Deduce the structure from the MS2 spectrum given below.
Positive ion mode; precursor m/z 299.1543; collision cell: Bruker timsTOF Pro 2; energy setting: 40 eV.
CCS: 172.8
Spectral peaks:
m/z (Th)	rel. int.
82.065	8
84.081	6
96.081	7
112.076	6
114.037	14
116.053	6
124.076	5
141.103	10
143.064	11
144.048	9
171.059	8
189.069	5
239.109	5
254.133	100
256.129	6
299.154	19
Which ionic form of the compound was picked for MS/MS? [M+H]+. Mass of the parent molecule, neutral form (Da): 298.1463. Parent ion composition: C13H23N4O2S+. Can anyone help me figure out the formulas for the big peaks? 254.133 C12H20N3OS+, 143.064 C6H11N2S+, 141.103 C7H13N2O+. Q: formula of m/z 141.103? C7H13N2O+. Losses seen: CH3NO (formamide (or NH3 + CO)) to 254.133. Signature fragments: 84.081 = tetrahydropyridinium (piperidine type). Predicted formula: C13H22N4O2S. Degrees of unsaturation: 5. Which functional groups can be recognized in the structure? amide; alcohol; piperidine. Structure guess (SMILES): CC(C)(C)c1nsc(N2CCC(C(O)C(N)=O)CC2)n1.
